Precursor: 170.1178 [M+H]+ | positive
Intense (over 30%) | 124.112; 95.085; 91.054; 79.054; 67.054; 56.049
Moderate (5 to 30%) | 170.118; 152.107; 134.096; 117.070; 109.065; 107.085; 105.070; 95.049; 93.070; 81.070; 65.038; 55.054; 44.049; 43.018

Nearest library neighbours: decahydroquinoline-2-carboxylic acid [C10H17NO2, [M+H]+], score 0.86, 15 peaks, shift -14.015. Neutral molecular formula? C9H15NO2. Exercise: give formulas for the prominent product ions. 124.112 C8H14N+; 107.085 C8H11+; 95.085 C7H11+; 91.054 C7H7+; 81.070 C6H9+; 79.054 C6H7+; 67.054 C5H7+; 56.049 C3H6N+. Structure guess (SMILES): O=C(O)C1C2CCCC1CNC2. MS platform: Orbitrap ID-X. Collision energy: NCE 60%.
